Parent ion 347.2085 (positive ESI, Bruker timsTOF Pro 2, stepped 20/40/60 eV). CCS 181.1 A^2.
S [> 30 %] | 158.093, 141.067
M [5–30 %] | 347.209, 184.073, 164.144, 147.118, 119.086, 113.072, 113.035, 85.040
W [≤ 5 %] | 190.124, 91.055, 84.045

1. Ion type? [M+H]+
2. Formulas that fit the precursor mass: C18H26N4O3 (+2.1 ppm), C18H34O2S2 (+3.5 ppm), C15H30N4O3S (-7.6 ppm); 28 CHNOPSFCl formulas within 10 ppm
3. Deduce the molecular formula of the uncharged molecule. C18H26N4O3
4. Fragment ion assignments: 158.093 C6H12N3O2+; 141.067 C6H9N2O2+; 119.086 C9H11+
5. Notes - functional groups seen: imide; urea; benzene ring
6. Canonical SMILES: Cc1ccc(CC(C)NC(=O)NCCCN2C(=O)CNC2=O)c(C)c1
